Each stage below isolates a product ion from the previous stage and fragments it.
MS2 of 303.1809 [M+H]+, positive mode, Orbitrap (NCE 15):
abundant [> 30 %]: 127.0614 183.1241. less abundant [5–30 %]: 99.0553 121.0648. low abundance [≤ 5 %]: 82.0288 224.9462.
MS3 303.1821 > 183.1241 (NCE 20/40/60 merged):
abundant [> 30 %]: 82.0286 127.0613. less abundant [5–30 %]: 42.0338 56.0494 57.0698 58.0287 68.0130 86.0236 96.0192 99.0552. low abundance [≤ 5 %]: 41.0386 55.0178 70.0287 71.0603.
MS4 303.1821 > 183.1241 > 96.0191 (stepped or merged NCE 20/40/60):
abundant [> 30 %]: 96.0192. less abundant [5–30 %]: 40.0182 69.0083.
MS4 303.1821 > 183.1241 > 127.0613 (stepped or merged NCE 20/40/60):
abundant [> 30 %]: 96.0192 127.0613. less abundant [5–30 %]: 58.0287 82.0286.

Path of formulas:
C16H23N4O2+ -(C8H8O)-> C8H15N4O+ -(C5H13N)-> C3H2N3O+
C16H23N4O2+ -(C8H8O)-> C8H15N4O+ -(C4H8)-> C4H7N4O+
What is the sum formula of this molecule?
C16H22N4O2
Which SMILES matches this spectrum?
CC(c1cccc(O)c1)N(C)C(=O)c1cn(C(C)(C)C)nn1
